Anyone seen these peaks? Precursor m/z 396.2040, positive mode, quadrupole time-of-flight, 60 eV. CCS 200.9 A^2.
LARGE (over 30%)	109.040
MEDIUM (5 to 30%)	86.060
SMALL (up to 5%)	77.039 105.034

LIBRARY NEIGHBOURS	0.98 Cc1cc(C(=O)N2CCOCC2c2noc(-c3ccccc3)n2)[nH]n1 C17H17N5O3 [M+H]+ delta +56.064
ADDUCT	[M+H]+
CANDIDATE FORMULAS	C13H27ClFN9O2 (+1.8 ppm), C21H25N5O3 (+2.5 ppm), C19H27F2N5S (+3.0 ppm); 62 CHNOPSFCl formulas within 10 ppm
FORMULA	C21H25N5O3
DIAGNOSTIC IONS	77.039 = phenyl
GROUPS	amide; benzene ring; morpholine; pyrazole
SMILES	Cc1cc(C(=O)N2CCOCC2c2noc(-c3ccccc3)n2)nn1C(C)(C)C
